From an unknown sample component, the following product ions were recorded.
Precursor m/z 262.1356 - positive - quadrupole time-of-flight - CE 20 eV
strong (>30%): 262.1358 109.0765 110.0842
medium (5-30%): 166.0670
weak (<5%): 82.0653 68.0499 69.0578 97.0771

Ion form [M+H]+; neutral M computed as 262.1356 - 1.0073 = 261.1283.
Considering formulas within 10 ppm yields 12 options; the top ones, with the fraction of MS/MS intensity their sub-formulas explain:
C11H17F2N3O2 -2.1 ppm, 100%
C14H16FN3O +2.2 ppm, 100%
C14H19N3S -6.3 ppm, 100%
C17H15N3 +6.6 ppm, 100%
C9H19N5O2S +9.1 ppm, 100%
Fragment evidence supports C14H16FN3O and C17H15N3 equally; accepted formula C14H16FN3O at +2.2 ppm with RDBE 8.
Annotated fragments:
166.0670 C9H9FNO+, loss of C5H8N2
110.0842 C6H10N2+, loss of C8H7FNO
109.0765 C6H9N2+, loss of C8H8FNO
Possible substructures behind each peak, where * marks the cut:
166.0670 *CN1CCOc2cc(F)ccc21
110.0842 *Cc1cn(C)nc1C
109.0765 *Cc1cn(C)nc1C
The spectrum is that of 4-[(1,3-dimethyl-1H-pyrazol-4-yl)methyl]-7-fluoro-3,4-dihydro-2H-1,4-benzoxazine, C14H16FN3O, SMILES Cc1nn(C)cc1CN1CCOc2cc(F)ccc21.
